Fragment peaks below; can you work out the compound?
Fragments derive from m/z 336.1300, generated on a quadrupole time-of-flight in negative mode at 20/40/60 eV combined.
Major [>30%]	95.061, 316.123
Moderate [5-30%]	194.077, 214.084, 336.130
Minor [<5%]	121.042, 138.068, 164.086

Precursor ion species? [M-H]-. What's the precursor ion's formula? C15H19FN5OS-. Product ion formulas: 316.123 C15H18N5OS-; 214.084 C9H13FN3S-; 138.068 C6H8N3O-; 95.061 C5H7N2-. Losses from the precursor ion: FH (hydrogen fluoride) to 316.123. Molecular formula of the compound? C15H20FN5OS. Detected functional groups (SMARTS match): amide, tertiary amine, pyrrolidine, pyrazole, thiazole. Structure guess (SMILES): Cc1cc(CC(=O)NCC2CC(F)CN2Cc2nccs2)n[nH]1.
